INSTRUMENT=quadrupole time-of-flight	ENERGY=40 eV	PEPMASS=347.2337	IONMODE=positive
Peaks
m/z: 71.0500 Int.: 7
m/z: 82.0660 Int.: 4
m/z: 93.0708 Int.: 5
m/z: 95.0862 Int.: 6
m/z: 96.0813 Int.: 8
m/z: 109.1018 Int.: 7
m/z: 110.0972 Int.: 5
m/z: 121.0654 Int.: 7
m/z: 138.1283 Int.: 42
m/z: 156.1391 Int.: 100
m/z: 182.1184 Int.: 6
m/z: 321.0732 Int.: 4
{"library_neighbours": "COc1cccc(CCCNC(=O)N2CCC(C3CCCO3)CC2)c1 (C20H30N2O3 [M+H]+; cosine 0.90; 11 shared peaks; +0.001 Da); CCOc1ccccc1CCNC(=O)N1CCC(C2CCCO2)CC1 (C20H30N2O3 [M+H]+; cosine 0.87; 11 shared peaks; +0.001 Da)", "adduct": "[M+H]+", "formula": "C20H30N2O3", "fragments": "156.1391 C9H18NO+, 138.1283 C9H16N+, 121.0654 C8H9O+, 109.1018 C8H13+, 96.0813 C6H10N+", "smiles": "CCOc1cccc(CCNC(=O)N2CCC(C3CCCO3)CC2)c1"}
